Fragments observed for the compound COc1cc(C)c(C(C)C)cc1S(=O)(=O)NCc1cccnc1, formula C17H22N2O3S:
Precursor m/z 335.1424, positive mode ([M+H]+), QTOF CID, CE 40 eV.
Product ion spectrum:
m/z=107.0608, I=100 C6H7N2+
m/z=105.0702, I=51 C8H9+
m/z=92.0497, I=34 C6H6N+
m/z=79.0418, I=23 C5H5N+
m/z=121.0653, I=22 C8H9O+
m/z=133.1019, I=18 C10H13+
m/z=133.0652, I=16
m/z=80.0498, I=13 C5H6N+
